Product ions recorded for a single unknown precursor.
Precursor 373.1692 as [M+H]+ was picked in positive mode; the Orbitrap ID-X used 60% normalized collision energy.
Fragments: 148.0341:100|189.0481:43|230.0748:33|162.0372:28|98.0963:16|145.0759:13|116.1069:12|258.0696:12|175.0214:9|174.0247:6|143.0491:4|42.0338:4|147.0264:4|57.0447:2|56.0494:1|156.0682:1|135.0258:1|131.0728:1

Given [M+H]+, one obtains M = 373.1692 - 1.0073 = 372.1619 Da.
Mass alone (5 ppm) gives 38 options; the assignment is C19H24N4O2S, error -0.2 ppm, RDBE 10.
Reading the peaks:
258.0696 C13H12N3OS+, loss of C6H13NO
230.0748 C12H12N3S+, loss of C7H13NO2
116.1069 C6H14NO+, loss of C13H11N3OS
98.0963 C6H12N+, loss of C13H13N3O2S
42.0338 C2H4N+, loss of C17H21N3O2S
Interpreted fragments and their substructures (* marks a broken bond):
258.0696 *C(c1cccc(C)c1)c1sc2nc(C)nn2c1O
116.1069 *N1CC(C)OC(C)C1
The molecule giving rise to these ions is Cc1cccc(C(c2sc3nc(C)nn3c2O)N2CC(C)OC(C)C2)c1 (C19H24N4O2S).
